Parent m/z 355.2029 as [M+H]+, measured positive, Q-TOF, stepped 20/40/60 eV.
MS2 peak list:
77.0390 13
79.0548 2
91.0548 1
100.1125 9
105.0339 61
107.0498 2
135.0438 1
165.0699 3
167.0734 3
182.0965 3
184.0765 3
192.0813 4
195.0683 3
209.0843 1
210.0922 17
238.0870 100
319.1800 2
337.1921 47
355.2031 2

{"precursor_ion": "C21H27N2O3+", "fragments": "337.1921 C21H25N2O2+; 238.0870 C15H12NO2+; 210.0922 C14H12NO+; 195.0683 C13H9NO+; 192.0813 C14H10N+; 105.0339 C7H5O+; 100.1125 C6H14N+; 77.0390 C6H5+", "neutral_losses": "H2O (water) to 337.1921", "formula": "C21H26N2O3", "groups": "amide, alcohol, benzene ring", "smiles": "CCN(CC(C)(C)O)C(=O)c1ccc(C)c(NC(=O)c2ccccc2)c1"}
